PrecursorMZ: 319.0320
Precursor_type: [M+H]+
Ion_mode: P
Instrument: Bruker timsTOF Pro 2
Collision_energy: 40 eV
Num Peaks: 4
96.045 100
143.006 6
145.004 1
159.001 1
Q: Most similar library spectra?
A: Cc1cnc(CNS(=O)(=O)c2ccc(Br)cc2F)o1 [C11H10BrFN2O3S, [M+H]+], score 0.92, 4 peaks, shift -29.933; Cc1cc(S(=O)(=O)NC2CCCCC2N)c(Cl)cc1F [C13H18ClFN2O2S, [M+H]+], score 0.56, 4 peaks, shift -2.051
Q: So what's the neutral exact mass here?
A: 318.0241
Q: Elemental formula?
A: C12H12ClFN2O3S
Q: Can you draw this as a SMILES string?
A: Cc1cnc(CNS(=O)(=O)c2cc(C)c(F)cc2Cl)o1
